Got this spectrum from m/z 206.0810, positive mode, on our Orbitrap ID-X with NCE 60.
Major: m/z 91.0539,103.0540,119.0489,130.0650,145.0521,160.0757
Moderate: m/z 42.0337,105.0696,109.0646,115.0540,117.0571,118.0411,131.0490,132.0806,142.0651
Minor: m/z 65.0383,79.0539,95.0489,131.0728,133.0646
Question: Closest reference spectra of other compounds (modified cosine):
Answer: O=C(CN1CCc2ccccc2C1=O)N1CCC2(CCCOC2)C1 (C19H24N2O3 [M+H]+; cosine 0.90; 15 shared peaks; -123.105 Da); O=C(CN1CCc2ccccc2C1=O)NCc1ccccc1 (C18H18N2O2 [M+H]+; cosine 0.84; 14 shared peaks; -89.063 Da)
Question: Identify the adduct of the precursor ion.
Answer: [M+H]+
Question: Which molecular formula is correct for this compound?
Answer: C11H11NO3
Question: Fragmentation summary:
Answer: 160.0757 C10H10NO+; 145.0521 C9H7NO+; 130.0650 C9H8N+; 119.0489 C8H7O+; 117.0571 C8H7N+; 115.0540 C9H7+; 103.0540 C8H7+; 91.0539 C7H7+
Question: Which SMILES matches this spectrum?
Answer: O=C(O)CN1CCc2ccccc2C1=O
